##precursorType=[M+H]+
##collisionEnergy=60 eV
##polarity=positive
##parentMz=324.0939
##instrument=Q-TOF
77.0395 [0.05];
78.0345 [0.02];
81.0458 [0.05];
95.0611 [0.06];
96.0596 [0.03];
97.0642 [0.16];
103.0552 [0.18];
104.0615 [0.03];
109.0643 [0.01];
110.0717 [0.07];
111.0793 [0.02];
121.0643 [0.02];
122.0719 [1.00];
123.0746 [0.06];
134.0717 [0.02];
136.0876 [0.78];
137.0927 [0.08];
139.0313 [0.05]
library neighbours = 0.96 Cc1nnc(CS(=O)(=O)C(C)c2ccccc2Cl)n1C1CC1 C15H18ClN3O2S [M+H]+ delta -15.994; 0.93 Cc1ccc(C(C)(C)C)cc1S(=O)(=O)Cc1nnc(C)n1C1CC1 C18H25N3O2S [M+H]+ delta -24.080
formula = C15H18ClN3OS
fragments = 136.0876 C7H10N3+; 122.0719 C6H8N3+; 103.0552 C8H7+
diagnostic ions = 77.0395 = phenyl
rdbe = 8
smiles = Cc1nnc(CS(=O)C(C)c2ccc(Cl)cc2)n1C1CC1
